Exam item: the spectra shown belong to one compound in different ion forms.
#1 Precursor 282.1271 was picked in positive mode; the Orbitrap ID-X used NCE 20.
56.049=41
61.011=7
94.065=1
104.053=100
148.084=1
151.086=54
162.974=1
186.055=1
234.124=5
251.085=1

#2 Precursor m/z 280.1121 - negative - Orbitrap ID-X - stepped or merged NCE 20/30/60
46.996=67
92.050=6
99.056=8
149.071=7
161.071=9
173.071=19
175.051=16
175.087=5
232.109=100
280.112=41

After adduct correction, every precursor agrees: 281.1198 from 282.1271 as [M+H]+; 281.1194 from 280.1121 as [M-H]-.
- Formula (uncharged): C13H19N3O2S
- Assign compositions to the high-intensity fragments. from the [M-H]- precursor, 232.109 C12H14N3O2-, 175.051 C9H7N2O2-, 173.071 C10H9N2O-, 161.071 C9H9N2O-, 46.996 CH3S-
- What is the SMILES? O=C(NC)c1cccc(NC(=O)C(N)CCSC)c1
